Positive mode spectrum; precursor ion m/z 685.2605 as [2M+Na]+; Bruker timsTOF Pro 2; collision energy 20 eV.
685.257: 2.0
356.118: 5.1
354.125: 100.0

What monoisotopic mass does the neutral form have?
331.1354
Which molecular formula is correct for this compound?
C17H21N3O2S
